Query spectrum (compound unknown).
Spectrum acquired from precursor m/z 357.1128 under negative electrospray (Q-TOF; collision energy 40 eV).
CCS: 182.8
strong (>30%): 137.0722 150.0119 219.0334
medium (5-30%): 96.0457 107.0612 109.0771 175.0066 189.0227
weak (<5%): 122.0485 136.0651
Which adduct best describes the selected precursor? [M-H]-
Neutral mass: 358.1197
What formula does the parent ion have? C18H18ClN4O2-
Which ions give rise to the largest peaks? 219.0334 C11H8ClN2O-, 189.0227 C10H6ClN2-, 175.0066 C9H4ClN2-, 150.0119 C8H5ClN-, 137.0722 C7H9N2O-, 109.0771 C6H9N2-, 107.0612 C6H7N2-, 96.0457 C5H6NO-
Give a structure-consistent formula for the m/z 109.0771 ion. C6H9N2-
Product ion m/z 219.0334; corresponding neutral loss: C7H10N2O
Candidate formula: C18H19ClN4O2
IHD? 11
Can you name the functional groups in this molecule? amide; benzene ring; indole; morpholine; pyrazole; aryl chloride
Annotation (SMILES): Cc1n[nH]c(C)c1C1COCCN1C(=O)c1[nH]c2ccccc2c1Cl
